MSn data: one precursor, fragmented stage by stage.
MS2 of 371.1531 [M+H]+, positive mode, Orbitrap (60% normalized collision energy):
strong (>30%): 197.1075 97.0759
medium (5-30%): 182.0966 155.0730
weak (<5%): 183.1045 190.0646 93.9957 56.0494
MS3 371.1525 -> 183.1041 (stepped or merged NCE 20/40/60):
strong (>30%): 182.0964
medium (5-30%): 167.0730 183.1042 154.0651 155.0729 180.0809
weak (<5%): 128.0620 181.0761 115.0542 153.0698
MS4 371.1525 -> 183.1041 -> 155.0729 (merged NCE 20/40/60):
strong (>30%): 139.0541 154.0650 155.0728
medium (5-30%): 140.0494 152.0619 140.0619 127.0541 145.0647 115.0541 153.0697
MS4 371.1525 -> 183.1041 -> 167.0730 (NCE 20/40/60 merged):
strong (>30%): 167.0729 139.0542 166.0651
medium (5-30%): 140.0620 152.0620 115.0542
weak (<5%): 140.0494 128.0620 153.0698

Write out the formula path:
C19H23N4O2S+ -(C6H10N3O2S)-> C13H13N+ -(C2H4)-> C11H9N+
C19H23N4O2S+ -(C6H10N3O2S)-> C13H13N+ -(CH4)-> C12H9N+
Formula: C19H22N4O2S
Smiles: Cc1cnn(C)c1S(=O)(=O)N(C)C(C)c1cccc(-c2ccncc2)c1
